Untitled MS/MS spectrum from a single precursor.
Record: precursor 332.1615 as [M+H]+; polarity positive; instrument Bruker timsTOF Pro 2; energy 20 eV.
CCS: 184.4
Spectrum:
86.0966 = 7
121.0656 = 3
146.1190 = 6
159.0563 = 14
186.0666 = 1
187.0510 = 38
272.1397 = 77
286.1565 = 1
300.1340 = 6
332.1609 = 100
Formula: C17H21N3O4
Smiles: CC(C)CC(NC(=O)Cc1n[nH]c(=O)c2ccccc12)C(=O)OC
